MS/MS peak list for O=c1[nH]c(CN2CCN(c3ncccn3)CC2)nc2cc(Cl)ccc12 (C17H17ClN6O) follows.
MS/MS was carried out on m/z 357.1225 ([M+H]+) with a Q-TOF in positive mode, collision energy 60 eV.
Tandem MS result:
strong (>30%): 122.072 [C6H8N3+] 148.088 [C8H10N3+]
medium (5-30%): 79.029 [C4H3N2+] 80.050 [C5H6N+] 82.065 [C5H8N+] 95.061 [C5H7N2+] 96.056 [C4H6N3+] 120.056 [C6H6N3+] 133.064 134.071 [C7H8N3+] 146.072 [C8H8N3+] 162.091
CCS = 186.2
